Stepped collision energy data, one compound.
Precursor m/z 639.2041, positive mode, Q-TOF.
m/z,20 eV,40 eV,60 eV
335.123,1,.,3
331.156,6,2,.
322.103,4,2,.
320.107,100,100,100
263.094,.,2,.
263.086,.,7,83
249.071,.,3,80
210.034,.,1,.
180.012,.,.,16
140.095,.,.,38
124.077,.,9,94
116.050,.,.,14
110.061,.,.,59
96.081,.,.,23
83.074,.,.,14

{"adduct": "[2M+H]+", "formula": "C15H17N3O3S", "smiles": "Cc1cc(S(=O)(=O)N2CCCC3C(=O)NCC32)ccc1C#N"}
